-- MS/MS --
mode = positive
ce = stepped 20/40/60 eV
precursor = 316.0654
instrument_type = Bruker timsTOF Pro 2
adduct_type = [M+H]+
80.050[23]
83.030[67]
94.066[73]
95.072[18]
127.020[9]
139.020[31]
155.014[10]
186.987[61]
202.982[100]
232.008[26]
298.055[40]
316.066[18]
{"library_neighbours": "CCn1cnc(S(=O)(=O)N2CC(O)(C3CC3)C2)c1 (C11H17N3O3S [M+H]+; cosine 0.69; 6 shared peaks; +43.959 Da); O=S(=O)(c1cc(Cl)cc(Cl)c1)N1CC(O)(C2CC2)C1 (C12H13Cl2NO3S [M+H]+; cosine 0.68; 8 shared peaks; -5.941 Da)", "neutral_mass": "315.0577", "candidate_formulas": "C12H12F2N3O3P (-1.0 ppm), C7H13F4NO8 (+1.3 ppm), C13H14FNO5S (+1.4 ppm), C10H13ClF3N3O3 (-5.2 ppm), C11H11F2N5O2S (-6.4 ppm); 62 CHNOPSFCl formulas within 10 ppm", "formula": "C13H14FNO5S", "neutral_losses": "H2O (water) to 298.055", "smiles": "O=C(O)c1ccc(S(=O)(=O)N2CC(O)(C3CC3)C2)c(F)c1", "name": "4-[(3-cyclopropyl-3-hydroxyazetidin-1-yl)sulfonyl]-3-fluorobenzoic acid"}
